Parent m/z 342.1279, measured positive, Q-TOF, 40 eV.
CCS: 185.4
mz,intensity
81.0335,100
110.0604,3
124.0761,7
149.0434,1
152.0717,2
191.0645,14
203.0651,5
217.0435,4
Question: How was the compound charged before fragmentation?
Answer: [M+H]+
Question: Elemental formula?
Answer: C18H19N3O2S
Question: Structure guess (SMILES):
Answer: Cc1nc(NC(=O)CN(C)Cc2ccco2)sc1-c1ccccc1
Question: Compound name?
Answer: 2-{[(furan-2-yl)methyl](methyl)amino}-N-(4-methyl-5-phenyl-1,3-thiazol-2-yl)acetamide
